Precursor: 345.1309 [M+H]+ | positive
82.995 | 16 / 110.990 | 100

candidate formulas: C15H24N2O3S2 (+2.3 ppm), C14H21ClN4O4 (-4.4 ppm), C9H18F2N6O6 (-5.7 ppm), C14H19F2N4O2P (+6.6 ppm), C12H26ClN2O5P (-9.2 ppm); 78 CHNOPSFCl formulas within 10 ppm
formula: C15H24N2O3S2
precursor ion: C15H25N2O3S2+
fragments: 110.990 C5H3OS+; 82.995 C4H3S+
smiles: CCC(C)CS(=O)(=O)N1CCCN(C(=O)c2ccsc2)CC1
instrument: Bruker timsTOF Pro 2
collision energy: 60 eV
ccs: 176.8
